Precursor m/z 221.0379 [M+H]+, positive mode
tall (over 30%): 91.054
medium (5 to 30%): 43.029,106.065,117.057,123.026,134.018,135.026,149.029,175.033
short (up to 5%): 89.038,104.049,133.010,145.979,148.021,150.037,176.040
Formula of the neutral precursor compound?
C10H8N2O2S
Identify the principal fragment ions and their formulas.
176.040 C9H8N2S+, 175.033 C9H7N2S+, 89.038 C7H5+
Substructures:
carboxylic acid; benzene ring; thiazole
Any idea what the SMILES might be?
Nc1nc(-c2ccc(C(=O)O)cc2)cs1
MS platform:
Orbitrap ID-X
Energy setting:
NCE 60
